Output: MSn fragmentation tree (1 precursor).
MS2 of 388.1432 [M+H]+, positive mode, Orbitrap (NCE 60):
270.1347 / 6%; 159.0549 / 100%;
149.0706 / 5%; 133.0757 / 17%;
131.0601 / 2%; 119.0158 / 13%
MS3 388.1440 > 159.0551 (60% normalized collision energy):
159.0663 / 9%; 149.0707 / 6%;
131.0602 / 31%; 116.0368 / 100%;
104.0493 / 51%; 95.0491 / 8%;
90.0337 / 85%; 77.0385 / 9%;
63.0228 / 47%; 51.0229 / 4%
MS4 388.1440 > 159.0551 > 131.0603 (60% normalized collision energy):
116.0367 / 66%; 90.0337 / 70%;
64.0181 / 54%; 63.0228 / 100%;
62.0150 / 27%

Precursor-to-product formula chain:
C18H22N5O3S+ -(C9H15N3O2S)-> C9H7N2O+ -(CO)-> C8H7N2+
- Neutral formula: C18H21N5O3S
- Molecular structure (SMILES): Cc1nn(C2CCS(=O)(=O)C2)c(C)c1NC(=O)c1ccc2c(c1)ncn2C
